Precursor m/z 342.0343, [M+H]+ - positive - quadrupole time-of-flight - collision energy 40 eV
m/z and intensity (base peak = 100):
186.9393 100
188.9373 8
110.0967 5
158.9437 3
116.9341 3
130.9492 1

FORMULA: C14H16BrNO4
FRAGMENTS: 186.9393 C6H4BrO2+; 158.9437 C5H4BrO+; 116.9341 C3H2Br+; 110.0967 C7H12N+
SMILES: Cc1oc(Br)cc1C(=O)N1CCC2(C(=O)O)CCCC12
